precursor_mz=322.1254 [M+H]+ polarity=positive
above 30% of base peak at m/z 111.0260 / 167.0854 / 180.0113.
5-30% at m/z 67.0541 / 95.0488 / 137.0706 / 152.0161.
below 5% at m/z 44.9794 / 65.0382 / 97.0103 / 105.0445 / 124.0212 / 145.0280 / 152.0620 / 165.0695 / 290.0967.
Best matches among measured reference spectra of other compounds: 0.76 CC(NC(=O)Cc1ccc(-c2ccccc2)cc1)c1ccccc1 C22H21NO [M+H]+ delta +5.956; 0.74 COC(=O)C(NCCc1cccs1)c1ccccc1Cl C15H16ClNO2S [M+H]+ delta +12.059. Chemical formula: C20H19NOS. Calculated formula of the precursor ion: C20H20NOS+. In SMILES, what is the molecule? O=C(Cc1ccc(-c2ccccc2)cc1)NCCc1cccs1. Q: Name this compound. 2-[1,1'-biphenyl]-4-yl-N-[2-(2-thienyl)ethyl]acetamide. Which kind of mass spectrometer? Orbitrap ID-X. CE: NCE 60.
